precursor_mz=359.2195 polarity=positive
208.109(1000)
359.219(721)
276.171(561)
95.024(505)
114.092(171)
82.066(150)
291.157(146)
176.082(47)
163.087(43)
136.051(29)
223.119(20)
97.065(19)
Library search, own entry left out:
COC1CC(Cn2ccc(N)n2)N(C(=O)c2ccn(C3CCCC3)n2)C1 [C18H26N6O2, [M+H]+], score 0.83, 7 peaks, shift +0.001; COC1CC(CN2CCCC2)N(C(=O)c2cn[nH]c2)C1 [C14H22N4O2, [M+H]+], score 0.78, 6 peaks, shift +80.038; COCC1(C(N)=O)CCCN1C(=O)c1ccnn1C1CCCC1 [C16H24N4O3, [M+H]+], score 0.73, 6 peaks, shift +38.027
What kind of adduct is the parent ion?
[M+H]+
Assigned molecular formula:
C18H26N6O2
How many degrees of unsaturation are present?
9
Structure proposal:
COC1CC(Cn2ccc(N)n2)N(C(=O)c2ccnn2C2CCCC2)C1
Which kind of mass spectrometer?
Bruker timsTOF Pro 2
CE:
stepped 20/40/60 eV
Collision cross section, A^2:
188.8
